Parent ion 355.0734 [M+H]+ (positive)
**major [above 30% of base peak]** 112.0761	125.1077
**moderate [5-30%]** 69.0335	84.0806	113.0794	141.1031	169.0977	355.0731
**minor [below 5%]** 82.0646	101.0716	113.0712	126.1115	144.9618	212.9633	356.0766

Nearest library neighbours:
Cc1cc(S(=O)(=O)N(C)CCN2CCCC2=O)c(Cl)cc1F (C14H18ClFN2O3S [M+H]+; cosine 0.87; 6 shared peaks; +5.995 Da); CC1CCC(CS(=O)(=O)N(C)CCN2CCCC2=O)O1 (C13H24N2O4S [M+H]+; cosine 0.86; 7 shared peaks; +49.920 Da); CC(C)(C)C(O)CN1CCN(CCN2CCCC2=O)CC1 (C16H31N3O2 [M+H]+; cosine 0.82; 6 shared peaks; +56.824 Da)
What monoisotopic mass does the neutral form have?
354.0650
Formulas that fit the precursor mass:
C15H16Cl2N4O2 (+3.1 ppm), C11H19F4O4PS (-4.7 ppm), C8H13Cl2FN10O (+7.4 ppm), C7H12F5N6O3P (+9.2 ppm); 142 CHNOPSFCl formulas within 10 ppm
Which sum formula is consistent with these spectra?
C15H16Cl2N4O2
Determine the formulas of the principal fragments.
125.1077 C7H13N2+, 112.0761 C6H10NO+, 69.0335 C4H5O+
Which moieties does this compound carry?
lactam; benzene ring; aryl chloride
Which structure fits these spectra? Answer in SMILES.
CN(CCN1CCCC1=O)c1nc(-c2cc(Cl)cc(Cl)c2)no1
MS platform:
Bruker timsTOF Pro 2
Energy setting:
20/40/60 eV combined
Collision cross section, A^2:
178.9
